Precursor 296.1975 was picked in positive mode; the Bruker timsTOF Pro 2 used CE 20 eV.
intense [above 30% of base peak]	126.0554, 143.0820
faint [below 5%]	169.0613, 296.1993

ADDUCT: [M+H]+
CANDIDATE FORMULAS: C8H25N9OS (-0.2 ppm), C12H26FN3O4 (-1.7 ppm), C15H25N3O3 (+2.1 ppm); 13 CHNOPSFCl formulas within 10 ppm
FORMULA: C15H25N3O3
FRAGMENTS: 169.0613 C7H9N2O3+, 143.0820 C6H11N2O2+, 126.0554 C6H8NO2+
SMILES: C1CC(=O)N(CCNC(=O)NC2CCCC(C)CC2)C1=O
